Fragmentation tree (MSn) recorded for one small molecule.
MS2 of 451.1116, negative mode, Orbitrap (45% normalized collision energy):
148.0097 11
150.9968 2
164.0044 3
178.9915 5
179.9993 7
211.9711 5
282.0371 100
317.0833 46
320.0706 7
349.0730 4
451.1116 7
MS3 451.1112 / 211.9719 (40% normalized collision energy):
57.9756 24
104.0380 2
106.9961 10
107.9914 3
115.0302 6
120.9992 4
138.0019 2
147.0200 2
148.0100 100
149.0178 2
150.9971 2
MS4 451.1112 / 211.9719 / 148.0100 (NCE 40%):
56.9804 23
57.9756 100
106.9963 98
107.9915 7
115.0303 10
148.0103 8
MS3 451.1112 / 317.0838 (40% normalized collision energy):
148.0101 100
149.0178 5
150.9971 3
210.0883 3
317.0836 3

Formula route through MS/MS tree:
C19H23N4O5S2-, minus C12H19N2O3 gives C7H4N2O2S2-, minus O2S gives C7H4N2S-
How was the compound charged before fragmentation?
[M-H]-
Which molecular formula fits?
C19H24N4O5S2
Structure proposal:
COCCN1CC(C(=O)Nc2nc3ccc(S(=O)(=O)N4CCCC4)cc3s2)CC1=O
